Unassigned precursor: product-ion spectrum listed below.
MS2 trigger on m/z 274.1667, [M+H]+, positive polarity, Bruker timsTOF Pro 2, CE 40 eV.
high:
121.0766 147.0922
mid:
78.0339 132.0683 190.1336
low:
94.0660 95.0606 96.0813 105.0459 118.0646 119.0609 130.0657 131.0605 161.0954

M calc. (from [M+H]+): 274.1667 - 1.0073 = 273.1594 Da
Within 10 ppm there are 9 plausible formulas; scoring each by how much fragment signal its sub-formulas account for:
C14H19N5O +1.7 ppm, 99%
C11H20FN5O2 -2.5 ppm, 42%
C12H24N3O2P -4.4 ppm, 42%
Looks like C14H19N5O is the answer: fragments fit, +1.7 ppm, RDBE 8.
So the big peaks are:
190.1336 C11H16N3+, loss of C3H4N2O
147.0922 C9H11N2+, loss of C5H9N3O
132.0683 C8H8N2+, loss of C6H12N3O
121.0766 C7H9N2+, loss of C7H11N3O
78.0339 C5H4N+, loss of C9H16N4O
Substructure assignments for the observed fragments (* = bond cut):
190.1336 *C(C)N1CCN(c2ccccn2)CC1
147.0922 *CCN(CC*)c1ccccn1
78.0339 *c1ccccn1
Confirmed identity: 1-[1-(3-methyl-1,2,4-oxadiazol-5-yl)ethyl]-4-(pyridin-2-yl)piperazine, C14H19N5O, C1CN(c2ccccn2)CCN1C(C)c1nc(C)no1
Be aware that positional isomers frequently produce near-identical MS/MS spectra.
